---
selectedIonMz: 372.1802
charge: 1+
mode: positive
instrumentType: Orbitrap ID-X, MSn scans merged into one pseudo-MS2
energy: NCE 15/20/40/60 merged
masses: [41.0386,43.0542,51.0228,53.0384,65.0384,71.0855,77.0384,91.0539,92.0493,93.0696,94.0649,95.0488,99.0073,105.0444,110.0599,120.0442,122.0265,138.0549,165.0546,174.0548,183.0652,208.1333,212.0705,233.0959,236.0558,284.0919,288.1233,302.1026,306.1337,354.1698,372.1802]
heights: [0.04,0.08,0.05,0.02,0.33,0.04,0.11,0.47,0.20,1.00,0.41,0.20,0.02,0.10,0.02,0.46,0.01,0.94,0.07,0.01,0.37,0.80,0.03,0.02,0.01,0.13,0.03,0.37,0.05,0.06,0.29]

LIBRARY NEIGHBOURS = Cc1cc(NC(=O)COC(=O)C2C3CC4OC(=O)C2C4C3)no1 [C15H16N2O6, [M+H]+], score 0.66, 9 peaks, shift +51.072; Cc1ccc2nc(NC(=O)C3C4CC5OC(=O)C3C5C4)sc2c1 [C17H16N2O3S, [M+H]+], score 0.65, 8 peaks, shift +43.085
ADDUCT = [M+H]+
NEUTRAL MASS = 371.1733
CANDIDATE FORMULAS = C21H25NO5 (-0.9 ppm), C12H27F2N7S2 (-2.2 ppm), C22H21N5O (-4.5 ppm); 29 CHNOPSFCl formulas within 5 ppm
FORMULA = C21H25NO5
GROUPS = ester; lactone; amide; benzene ring
SMILES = CCCCCOC(=O)c1ccc(NC(=O)C2C3CC4OC(=O)C2C4C3)cc1
